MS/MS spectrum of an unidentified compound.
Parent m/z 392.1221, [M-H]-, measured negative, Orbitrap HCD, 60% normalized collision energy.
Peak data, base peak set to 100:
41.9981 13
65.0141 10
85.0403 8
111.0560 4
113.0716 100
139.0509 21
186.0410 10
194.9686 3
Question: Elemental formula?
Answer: C17H23N5O2S2
Question: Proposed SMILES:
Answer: CC(C)(C)c1nc(-c2sc(NC(=O)N3CCCC3C(N)=O)nc2C)cs1
Question: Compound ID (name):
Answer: A66
